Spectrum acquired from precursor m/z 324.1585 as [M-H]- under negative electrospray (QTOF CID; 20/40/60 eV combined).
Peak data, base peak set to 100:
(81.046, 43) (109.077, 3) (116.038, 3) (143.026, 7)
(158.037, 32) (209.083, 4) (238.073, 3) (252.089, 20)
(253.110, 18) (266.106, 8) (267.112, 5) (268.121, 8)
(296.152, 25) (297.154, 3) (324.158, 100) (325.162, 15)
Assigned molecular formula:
C16H19N7O
Peak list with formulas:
109.077 C6H9N2-; 81.046 C4H5N2-
Tentative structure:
CCn1nc(C)cc1C(=O)Nc1cccc(-c2nnnn2CC)c1
